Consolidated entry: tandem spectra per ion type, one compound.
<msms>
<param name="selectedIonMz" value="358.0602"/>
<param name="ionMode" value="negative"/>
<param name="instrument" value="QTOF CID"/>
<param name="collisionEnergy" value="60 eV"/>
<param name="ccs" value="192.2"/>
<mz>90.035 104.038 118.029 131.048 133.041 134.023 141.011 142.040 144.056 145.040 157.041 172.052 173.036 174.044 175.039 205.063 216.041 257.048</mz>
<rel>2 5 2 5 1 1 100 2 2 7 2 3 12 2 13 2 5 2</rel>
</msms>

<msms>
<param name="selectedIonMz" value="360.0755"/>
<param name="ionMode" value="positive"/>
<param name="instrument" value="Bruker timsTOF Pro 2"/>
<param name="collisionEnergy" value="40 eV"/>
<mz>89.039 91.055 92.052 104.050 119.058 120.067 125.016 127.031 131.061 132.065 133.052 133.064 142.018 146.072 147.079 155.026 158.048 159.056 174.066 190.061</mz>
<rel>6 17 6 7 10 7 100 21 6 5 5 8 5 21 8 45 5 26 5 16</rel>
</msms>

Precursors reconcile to 359.0675 from 358.0602 as [M-H]-, 359.0682 from 360.0755 as [M+H]+.
Question: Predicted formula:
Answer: C17H14ClN3O4
Question: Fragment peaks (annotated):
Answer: from the [M-H]- precursor, 216.041 C10H6N3O3-, 172.052 C9H6N3O-, 145.040 C8H5N2O-, 141.011 C7H6ClO-
Question: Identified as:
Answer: 2-(3-chloro-2-methylphenoxy)-N-[3-(5-oxo-4,5-dihydro-1,2,4-oxadiazol-3-yl)phenyl]acetamide
Question: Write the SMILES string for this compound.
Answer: Cc1c(Cl)cccc1OCC(=O)Nc1cccc(-c2noc(=O)[nH]2)c1
